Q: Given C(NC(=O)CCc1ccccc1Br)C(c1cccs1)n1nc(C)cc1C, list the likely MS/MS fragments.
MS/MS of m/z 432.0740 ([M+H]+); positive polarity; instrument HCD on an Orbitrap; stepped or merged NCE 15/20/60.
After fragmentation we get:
93.057 <7>
97.010 <5>
97.076 <3>
99.026 <13>
104.062 <19>
126.037 <82>
168.965 <4>
182.980 <39>
210.975 <2>
336.005 <100>
432.073 <7>
